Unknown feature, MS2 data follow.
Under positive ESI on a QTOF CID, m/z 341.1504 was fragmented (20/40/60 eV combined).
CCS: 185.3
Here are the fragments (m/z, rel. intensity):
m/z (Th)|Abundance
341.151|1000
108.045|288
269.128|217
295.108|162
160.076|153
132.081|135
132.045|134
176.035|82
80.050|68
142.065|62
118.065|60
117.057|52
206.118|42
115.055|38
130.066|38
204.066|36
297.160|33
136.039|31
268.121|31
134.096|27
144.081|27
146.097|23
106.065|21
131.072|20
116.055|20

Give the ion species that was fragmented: [M+H]+
Which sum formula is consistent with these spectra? C19H20N2O4
Compound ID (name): ethyl 1-(3-cyclopropyl-1,2-oxazole-5-carbonyl)-1,2,3,4-tetrahydroquinoline-6-carboxylate
Connectivity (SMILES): C1Cc2cc(C(=O)OCC)ccc2N(C(=O)c2cc(C3CC3)no2)C1
